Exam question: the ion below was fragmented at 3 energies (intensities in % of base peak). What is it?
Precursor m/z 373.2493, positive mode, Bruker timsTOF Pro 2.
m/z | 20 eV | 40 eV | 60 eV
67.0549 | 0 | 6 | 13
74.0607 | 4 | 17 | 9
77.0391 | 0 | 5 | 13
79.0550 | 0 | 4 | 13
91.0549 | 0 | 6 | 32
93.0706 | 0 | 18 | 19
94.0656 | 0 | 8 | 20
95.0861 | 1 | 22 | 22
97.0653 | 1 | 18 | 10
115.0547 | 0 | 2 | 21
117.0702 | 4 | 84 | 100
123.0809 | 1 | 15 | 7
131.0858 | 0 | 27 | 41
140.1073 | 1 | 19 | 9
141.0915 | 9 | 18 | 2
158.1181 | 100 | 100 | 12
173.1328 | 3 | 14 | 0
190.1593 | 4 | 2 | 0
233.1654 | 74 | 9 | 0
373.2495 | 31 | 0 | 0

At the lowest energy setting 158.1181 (C8H16NO2+) is the base peak; at the highest, 117.0702 (C9H9+) is.
Adduct: [M+H]+
Formula: C22H32N2O3
Smiles: CC(C)C1CC(CNC(=O)NC2CCOC3(CCOC3)C2)c2ccccc21
